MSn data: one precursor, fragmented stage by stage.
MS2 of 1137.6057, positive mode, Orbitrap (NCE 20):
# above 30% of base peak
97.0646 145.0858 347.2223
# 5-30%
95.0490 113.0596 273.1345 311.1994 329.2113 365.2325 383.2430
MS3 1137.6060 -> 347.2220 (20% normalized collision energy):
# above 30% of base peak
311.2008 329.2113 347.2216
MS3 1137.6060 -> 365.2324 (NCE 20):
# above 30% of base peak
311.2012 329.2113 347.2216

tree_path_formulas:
C55H93O24+ -(C34H62O20)-> C21H31O4+
C55H93O24+ -(C34H60O19)-> C21H33O5+
{"adduct": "[M+H]+", "formula": "C55H92O24", "class": "Lipids and lipid-like molecules > Steroids and steroid derivatives > Steroidal glycosides", "smiles": "COC1CC(OC2CCC3(C)C(=CCC4(O)C3C(O)C(O)C3(C)C(C(C)O)CCC43O)C2)OC(C)C1OC1CC(OC)C(OC2CC(OC)C(OC3OC(C)C(OC4OC(CO)C(O)C(O)C4O)C(OC)C3O)C(C)O2)C(C)O1", "reported_from": "Hoya carnosa"}
